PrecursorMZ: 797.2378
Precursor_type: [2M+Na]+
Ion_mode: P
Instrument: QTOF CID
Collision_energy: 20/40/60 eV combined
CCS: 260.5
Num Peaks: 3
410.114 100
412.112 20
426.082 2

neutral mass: 387.1237
formula: C21H22ClNO4
precursor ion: C42H44Cl2N2NaO8+
